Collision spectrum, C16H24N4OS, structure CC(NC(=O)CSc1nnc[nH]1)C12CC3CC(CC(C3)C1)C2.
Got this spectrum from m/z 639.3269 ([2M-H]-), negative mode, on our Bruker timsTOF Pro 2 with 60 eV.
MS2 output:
**30-100%** 319.1595 [C16H23N4OS-]
**5-30%** 139.9921 [C4H2N3OS-]
**0-5%** 98.9902 [C4H3OS-] 99.9965 [C2H2N3S-] 114.0130 [C3H4N3S-]
Collision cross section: 248.8
